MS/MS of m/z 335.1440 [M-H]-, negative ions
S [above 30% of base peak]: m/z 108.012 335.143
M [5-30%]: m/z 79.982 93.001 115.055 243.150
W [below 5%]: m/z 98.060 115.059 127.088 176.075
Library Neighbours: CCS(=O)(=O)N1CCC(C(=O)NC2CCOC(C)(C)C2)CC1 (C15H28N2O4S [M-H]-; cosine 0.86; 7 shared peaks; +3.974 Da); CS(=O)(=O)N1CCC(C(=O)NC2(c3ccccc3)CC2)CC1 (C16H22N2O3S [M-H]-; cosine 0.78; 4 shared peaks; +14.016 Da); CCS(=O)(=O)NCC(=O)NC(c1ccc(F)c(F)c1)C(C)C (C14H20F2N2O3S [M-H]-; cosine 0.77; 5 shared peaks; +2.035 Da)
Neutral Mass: 336.1508
Candidate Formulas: C17H22ClFN4 (-1.3 ppm), C17H24N2O3S (+1.5 ppm), C12H24F4N2O2S (+5.4 ppm); 51 CHNOPSFCl formulas within 10 ppm
Formula: C17H24N2O3S
Fragments: 243.150 C15H19N2O-, 115.055 C9H7-, 108.012 C2H6NO2S-, 93.001 C2H5O2S-, 79.982 H2NO2S-
Name: N-(2,3-dihydro-1H-inden-1-yl)-1-(ethanesulfonyl)piperidine-4-carboxamide
Smiles: CCS(=O)(=O)N1CCC(C(=O)NC2CCc3ccccc32)CC1
Instrument: Bruker timsTOF Pro 2
Collision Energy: 20/40/60 eV combined
Ccs: 178.3
